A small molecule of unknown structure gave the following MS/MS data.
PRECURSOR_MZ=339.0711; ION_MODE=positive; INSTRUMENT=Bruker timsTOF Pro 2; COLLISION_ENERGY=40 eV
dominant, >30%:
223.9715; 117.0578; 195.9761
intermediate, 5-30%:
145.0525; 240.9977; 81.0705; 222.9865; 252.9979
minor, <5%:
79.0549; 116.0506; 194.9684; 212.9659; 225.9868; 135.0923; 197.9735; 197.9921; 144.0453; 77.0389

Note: [M+H]+ assumed; M = 339.0711 - 1.0073 = 338.0638 Da.
The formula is C15H19BrN2O2 (+2.5 ppm, RDBE 7).
Can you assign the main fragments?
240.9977 C9H10BrN2O+, loss of C6H10O
223.9715 C9H7BrNO+, loss of C6H13NO
222.9865 C9H8BrN2+, loss of C6H12O2
195.9761 C8H7BrN+, loss of C7H13NO2
145.0525 C9H7NO+, loss of C6H13BrNO
117.0578 C8H7N+, loss of C7H13BrNO2
81.0705 C6H9+, loss of C9H11BrN2O2
Which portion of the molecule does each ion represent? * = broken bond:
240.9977 *NC(=O)c1cc(Br)cnc1C1CC1
223.9715 *C(=O)c1cc(Br)cnc1C1CC1
195.9761 *c1cc(Br)cnc1C1CC1
145.0525 *C(=O)c1cc(*)cnc1C1CC1
Formula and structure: C15H19BrN2O2; O=C(NCC1CCCC1O)c1cc(Br)cnc1C1CC1
